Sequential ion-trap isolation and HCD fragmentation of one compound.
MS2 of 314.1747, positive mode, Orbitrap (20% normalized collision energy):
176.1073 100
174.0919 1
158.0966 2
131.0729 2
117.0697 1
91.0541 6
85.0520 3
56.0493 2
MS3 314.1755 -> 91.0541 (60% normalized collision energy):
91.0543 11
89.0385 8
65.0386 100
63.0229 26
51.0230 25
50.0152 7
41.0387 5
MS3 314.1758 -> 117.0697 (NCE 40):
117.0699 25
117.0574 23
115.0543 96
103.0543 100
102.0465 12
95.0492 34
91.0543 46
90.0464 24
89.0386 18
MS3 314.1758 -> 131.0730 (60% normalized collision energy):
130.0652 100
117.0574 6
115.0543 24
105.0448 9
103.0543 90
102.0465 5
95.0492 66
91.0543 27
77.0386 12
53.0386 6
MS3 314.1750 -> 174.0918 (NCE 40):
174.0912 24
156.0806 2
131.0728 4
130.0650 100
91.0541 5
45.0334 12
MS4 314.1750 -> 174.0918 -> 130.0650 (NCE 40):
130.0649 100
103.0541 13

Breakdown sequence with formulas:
C19H24NO3+ -(C12H17NO3)-> C7H7+
C19H24NO3+ -(C10H15NO3)-> C9H9+
C19H24NO3+ -(C10H15O3)-> C9H9N+
C19H24NO3+ -(C8H12O2)-> C11H12NO+ -(C2H4O)-> C9H8N+
What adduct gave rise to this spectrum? [M+H]+
Formula: C19H23NO3
Exam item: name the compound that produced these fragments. Reboxetine
Inferred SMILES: CCOc1ccccc1OC(c1ccccc1)C1CNCCO1
